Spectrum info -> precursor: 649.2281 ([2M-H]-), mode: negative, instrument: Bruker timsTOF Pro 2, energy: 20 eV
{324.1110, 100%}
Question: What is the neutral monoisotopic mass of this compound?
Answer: 325.1175
Question: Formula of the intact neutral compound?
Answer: C16H15N5O3
Question: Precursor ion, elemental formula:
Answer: C32H29N10O6-
Question: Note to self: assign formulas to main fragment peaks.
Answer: 324.1110 C16H14N5O3-
Question: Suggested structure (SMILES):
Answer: COc1cc(OC)cc(C(=O)Nc2cccc(-c3nnn[nH]3)c2)c1
